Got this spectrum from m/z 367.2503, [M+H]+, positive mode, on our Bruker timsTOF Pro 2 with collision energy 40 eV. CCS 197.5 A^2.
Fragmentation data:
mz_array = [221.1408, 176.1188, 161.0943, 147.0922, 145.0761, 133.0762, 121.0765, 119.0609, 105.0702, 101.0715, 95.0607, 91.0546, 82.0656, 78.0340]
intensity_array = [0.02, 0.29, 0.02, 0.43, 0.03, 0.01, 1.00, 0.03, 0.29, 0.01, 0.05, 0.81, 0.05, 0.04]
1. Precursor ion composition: C22H31N4O+
2. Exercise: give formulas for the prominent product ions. 176.1188 C10H14N3+; 147.0922 C9H11N2+; 121.0765 C7H9N2+; 105.0702 C8H9+; 91.0546 C7H7+
3. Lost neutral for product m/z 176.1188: C12H17NO
4. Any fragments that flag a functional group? 91.0546 = benzyl/tropylium
5. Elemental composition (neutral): C22H30N4O
6. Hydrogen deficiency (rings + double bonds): 10
7. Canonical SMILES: CC(C)CC(NC(=O)CN1CCN(c2ccccn2)CC1)c1ccccc1
8. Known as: N-(3-methyl-1-phenylbutyl)-2-[4-(pyridin-2-yl)piperazin-1-yl]acetamide
